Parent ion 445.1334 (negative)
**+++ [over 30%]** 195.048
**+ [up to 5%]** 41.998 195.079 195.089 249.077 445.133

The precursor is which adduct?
[M-H]-
Candidate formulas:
C24H22N4O3S (-1.3 ppm), C21H24Cl2N6O (+4.1 ppm), C16H29ClFN2O7P (+4.9 ppm); 133 CHNOPSFCl formulas within 5 ppm
Best-fit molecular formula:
C24H22N4O3S
Putative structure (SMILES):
C1CCc2cc(S(=O)(=O)Nc3ccccc3Cc3nc(-c4cccnc4)no3)ccc2C1
Instrument:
Orbitrap ID-X
Which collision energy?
30% (normalized)
